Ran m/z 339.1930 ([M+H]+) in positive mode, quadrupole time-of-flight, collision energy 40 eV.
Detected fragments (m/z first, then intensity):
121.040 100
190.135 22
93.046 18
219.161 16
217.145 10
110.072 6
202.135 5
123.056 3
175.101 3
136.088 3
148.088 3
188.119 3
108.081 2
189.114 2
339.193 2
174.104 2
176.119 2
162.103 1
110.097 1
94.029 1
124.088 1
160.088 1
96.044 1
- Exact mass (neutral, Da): 338.1855
- Precursor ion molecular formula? C18H23N6O+
- What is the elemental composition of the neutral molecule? C18H22N6O
- Substructures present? amide, pyrrolidine, pyrimidine
- What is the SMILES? Cc1ncncc1C(=O)N1CC(c2nc(C3CC3)n[nH]2)C(C2CC2)C1
